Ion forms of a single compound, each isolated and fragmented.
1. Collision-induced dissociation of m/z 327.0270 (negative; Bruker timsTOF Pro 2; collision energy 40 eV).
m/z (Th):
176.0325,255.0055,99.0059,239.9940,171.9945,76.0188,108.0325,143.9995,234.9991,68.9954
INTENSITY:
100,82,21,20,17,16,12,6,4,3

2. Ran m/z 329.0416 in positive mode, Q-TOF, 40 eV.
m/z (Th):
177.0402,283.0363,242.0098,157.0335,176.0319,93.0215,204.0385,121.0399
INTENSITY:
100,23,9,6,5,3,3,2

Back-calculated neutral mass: 328.0343 from 327.0270 as [M-H]-, 328.0343 from 329.0416 as [M+H]+.
Chemical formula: C10H11F3N2O5S
Main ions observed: from the [M+H]+ precursor, 283.0363 C9H10F3N2O3S+; 242.0098 C7H7F3NO3S+; 176.0319 C7H5F3NO+
Molecular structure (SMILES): S(=O)(=O)(NC(C)C(=O)O)c1ccc(OCC(F)(F)F)nc1
